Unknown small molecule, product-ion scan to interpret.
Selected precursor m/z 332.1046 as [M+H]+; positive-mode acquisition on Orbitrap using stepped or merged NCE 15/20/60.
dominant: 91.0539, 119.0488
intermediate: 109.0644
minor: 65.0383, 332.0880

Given [M+H]+, one obtains M = 332.1046 - 1.0073 = 331.0973 Da.
Neutral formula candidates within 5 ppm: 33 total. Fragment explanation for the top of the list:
C17H18NO4P -0.1 ppm, 100%
C18H18ClNO3 -0.6 ppm, 100%
C16H14FN3O4 +1.5 ppm, 100%
C13H15F2N3O5 -2.0 ppm, 100%
C19H13N3O3 +4.9 ppm, 100%
Fragment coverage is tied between C18H18ClNO3 and C19H13N3O3; the assignment is C18H18ClNO3 (-0.6 ppm, RDBE 10).
Fragment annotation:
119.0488 C8H7O+, loss of C10H12ClNO2
109.0644 C7H9O+, loss of C11H10ClNO2
91.0539 C7H7+, loss of C11H12ClNO3; benzyl/tropylium
Result: {[2-(4-chlorophenyl)ethyl]carbamoyl}methyl 2-methylbenzoate | C18H18ClNO3 | Cc1ccccc1C(=O)OCC(=O)NCCc1ccc(Cl)cc1
